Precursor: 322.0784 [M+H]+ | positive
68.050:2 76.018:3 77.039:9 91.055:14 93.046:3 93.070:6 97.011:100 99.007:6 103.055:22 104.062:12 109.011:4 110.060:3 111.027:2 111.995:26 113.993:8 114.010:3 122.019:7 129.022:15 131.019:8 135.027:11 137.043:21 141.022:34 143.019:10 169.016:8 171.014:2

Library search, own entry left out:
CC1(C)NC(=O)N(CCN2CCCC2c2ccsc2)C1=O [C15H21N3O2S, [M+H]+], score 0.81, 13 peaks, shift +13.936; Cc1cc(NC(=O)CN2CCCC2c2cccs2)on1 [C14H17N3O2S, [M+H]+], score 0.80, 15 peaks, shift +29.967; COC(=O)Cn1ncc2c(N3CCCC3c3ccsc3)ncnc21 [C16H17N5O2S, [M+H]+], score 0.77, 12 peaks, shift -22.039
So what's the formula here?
C15H16ClN3OS
Top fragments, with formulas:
141.022 C6H6ClN2+; 111.995 C5H3ClN+; 97.011 C5H5S+
Functional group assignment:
amide; tertiary amine; pyridine; pyrrolidine; thiophene; aryl chloride
Deduced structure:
O=C(CN1CCCC1c1cccs1)Nc1ccc(Cl)cn1
Which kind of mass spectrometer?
Bruker timsTOF Pro 2
Energy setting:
60 eV
Collision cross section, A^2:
173.1
